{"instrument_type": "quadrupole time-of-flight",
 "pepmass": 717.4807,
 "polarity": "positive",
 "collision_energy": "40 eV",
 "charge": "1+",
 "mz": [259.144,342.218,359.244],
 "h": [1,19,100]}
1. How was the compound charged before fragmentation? [2M+H]+
2. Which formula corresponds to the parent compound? C20H30N4O2
3. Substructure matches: amide; tertiary amine; benzene ring; piperazine
4. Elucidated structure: CN1CCN(Cc2ccc(C(=O)NC3CCCCC3C(N)=O)cc2)CC1
